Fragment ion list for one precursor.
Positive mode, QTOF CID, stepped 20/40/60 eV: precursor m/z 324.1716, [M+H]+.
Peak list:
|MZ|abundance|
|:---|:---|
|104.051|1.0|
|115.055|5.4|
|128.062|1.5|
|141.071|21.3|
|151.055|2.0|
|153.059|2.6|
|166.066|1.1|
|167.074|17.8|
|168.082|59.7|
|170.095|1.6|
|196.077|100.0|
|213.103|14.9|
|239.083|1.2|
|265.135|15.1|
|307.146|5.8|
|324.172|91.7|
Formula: C19H21N3O2
Smiles: c1(C(=O)NC(CC(N)=O)C2CC2)ccc(-c2ccccc2)nc1C
